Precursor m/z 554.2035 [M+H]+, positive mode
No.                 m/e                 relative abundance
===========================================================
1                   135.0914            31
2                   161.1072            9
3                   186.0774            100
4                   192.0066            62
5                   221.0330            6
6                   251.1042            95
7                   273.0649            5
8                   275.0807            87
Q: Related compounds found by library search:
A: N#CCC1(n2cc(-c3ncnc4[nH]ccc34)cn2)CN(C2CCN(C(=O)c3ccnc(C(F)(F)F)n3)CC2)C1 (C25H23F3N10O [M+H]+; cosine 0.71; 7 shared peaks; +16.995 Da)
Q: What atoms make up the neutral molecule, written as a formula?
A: C26H23F4N9O
Q: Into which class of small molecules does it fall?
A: Organoheterocyclic compounds > Pyridines and derivatives > Pyridinecarboxylic acids and derivatives
Q: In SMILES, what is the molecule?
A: N#CCC1(n2cc(-c3ncnc4[nH]ccc34)cn2)CN(C2CCN(C(=O)c3ccnc(C(F)(F)F)c3F)CC2)C1
Q: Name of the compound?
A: Itacitinib
Q: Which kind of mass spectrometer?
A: Orbitrap ID-X
Q: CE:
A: NCE 45%
